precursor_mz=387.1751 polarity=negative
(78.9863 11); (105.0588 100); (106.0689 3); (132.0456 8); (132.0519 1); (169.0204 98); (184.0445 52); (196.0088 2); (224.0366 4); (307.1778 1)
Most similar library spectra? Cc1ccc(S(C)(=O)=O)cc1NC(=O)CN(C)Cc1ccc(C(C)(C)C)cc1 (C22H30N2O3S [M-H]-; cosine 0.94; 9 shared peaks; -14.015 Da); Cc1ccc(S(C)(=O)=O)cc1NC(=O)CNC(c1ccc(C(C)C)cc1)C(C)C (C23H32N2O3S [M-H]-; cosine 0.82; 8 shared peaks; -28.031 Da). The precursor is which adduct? [M-H]-. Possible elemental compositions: C21H25F5O (-0.5 ppm), C21H28N2O3S (+0.8 ppm), C14H34ClN4O2PS (-1.2 ppm); 94 CHNOPSFCl formulas within 10 ppm. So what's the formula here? C21H28N2O3S. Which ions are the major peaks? 184.0445 C8H10NO2S-, 169.0204 C7H7NO2S-, 132.0456 C8H6NO-, 105.0588 C7H7N-, 78.9863 CH3O2S-. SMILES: Cc1ccc(S(C)(=O)=O)cc1NC(=O)CNCc1ccc(C(C)(C)C)cc1. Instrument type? Bruker timsTOF Pro 2. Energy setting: 60 eV. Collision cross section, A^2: 208.6.
